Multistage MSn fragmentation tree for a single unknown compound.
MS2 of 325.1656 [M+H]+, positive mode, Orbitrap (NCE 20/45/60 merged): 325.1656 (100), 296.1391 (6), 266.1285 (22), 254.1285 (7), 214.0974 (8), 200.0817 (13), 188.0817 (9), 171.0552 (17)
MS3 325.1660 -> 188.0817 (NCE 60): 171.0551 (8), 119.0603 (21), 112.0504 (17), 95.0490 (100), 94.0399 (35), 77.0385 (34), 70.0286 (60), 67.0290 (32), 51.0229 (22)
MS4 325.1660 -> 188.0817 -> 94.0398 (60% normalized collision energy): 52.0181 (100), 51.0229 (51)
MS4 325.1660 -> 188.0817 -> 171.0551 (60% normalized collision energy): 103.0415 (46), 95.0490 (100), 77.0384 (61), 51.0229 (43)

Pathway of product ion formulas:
C18H21N4O2+ -(C8H11NO)-> C10H10N3O+ -(C6H6O)-> C4H4N3+
C18H21N4O2+ -(C8H11NO)-> C10H10N3O+ -(H3N)-> C10H7N2O+
FORMULA	C18H20N4O2
SMILES	O=C1CC2(CCCN(c3nccc(Oc4ccccc4)n3)C2)CN1
